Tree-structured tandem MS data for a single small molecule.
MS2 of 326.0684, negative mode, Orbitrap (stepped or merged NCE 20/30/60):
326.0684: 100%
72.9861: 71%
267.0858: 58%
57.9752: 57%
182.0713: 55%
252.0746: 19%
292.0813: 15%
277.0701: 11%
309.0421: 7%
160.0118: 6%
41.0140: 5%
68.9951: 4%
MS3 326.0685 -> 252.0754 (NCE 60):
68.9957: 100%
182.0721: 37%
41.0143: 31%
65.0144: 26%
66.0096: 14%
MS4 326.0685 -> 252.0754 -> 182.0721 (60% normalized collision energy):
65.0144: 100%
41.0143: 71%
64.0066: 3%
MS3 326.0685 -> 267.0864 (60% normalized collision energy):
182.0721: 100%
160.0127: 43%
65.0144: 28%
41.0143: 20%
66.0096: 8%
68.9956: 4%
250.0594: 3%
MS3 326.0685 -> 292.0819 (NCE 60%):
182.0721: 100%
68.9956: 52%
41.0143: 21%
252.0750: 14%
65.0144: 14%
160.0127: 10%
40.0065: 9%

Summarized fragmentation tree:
C13H11F3N5S- -(CH2N2S)-> C12H9F3N3- -(CHF3)-> C11H8N3-
C13H11F3N5S- -(CHNS)-> C12H10F3N4-
C13H11F3N5S- -(H2S)-> C13H9F3N5-
- which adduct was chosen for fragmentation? [M-H]-
- Identify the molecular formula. C13H12F3N5S
- Connectivity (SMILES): Cc1cccc(-c2cc(C(F)(F)F)nc(NNC(N)=S)n2)c1
- Which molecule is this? 2-Thiosemicarbazido-6-(m-tolyl)-4-(trifluoromethyl)pyrimidine
